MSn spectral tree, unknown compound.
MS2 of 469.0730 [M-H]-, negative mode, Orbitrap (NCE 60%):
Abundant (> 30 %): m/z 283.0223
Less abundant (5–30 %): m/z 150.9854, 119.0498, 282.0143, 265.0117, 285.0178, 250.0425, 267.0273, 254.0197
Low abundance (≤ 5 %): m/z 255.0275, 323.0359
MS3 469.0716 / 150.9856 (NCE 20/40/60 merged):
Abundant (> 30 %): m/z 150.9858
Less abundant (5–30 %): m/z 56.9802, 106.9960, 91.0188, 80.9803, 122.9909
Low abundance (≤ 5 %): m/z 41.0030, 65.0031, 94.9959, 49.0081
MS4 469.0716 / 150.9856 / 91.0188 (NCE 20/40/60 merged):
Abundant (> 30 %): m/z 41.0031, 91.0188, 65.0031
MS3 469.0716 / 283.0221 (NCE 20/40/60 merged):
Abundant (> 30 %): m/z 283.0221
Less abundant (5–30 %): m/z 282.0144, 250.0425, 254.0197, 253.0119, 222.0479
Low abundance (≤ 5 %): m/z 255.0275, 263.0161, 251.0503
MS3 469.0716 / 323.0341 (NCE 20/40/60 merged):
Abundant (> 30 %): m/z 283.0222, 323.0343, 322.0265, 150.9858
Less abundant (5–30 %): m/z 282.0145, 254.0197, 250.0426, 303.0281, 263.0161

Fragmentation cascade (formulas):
C25H16F3O4S-, minus C3H8F2O4 gives C22H8FS-
{"formula": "C25H17F3O4S", "class": "Phenylpropanoids and polyketides > Cinnamic acids and derivatives > Cinnamic acids", "smiles": "CC(F)(F)c1cc(F)ccc1-c1sc2cc(O)ccc2c1Oc1ccc(C=CC(=O)O)cc1"}
